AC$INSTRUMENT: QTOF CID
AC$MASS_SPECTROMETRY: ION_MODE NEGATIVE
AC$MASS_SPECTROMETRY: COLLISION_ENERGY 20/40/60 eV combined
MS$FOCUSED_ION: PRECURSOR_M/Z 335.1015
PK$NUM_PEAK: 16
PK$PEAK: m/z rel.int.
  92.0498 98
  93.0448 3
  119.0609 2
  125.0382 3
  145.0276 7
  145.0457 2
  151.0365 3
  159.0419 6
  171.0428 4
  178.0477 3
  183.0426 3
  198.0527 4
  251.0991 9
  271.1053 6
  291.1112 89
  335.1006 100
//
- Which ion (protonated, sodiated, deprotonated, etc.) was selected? [M-H]-
- Which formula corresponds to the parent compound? C17H15F3N2O2
- Proposed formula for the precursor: C17H14F3N2O2-
- Fragment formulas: 291.1112 C16H14F3N2-; 271.1053 C16H13F2N2-; 251.0991 C16H12FN2-; 198.0527 C10H7F3N-; 171.0428 C9H6F3-; 159.0419 C8H6F3-; 145.0276 C7H4F3-; 92.0498 C6H6N-
- Identify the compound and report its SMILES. O=C(O)c1cccnc1CN1CCc2ccc(C(F)(F)F)cc2C1
